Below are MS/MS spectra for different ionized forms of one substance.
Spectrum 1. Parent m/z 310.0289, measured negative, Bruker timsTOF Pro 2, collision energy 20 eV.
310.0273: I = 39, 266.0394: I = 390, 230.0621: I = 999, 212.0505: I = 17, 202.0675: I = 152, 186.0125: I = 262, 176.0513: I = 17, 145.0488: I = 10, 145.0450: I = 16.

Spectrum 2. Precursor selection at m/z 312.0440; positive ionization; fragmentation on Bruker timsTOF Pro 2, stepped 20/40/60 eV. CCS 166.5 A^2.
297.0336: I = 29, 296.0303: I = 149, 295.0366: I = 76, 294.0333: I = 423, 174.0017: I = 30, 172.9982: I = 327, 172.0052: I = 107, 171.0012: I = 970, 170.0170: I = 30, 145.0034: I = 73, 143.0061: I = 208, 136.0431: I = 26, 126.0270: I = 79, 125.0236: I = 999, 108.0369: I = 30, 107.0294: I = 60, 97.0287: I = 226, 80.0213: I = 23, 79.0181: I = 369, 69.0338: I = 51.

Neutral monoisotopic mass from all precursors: 311.0362 from 310.0289 as [M-H]-, 311.0367 from 312.0440 as [M+H]+.
formula: C14H11ClFNO4
fragments: from the [M-H]- precursor, 266.0394 C13H10ClFNO2-, 230.0621 C13H9FNO2-, 202.0675 C12H9FNO-, 186.0125 C8H6ClFNO-
smiles: Cc1cc(C(=O)NCc2ccc(C(=O)O)o2)c(Cl)cc1F
name: 5-{[(2-chloro-4-fluoro-5-methylphenyl)formamido]methyl}furan-2-carboxylic acid
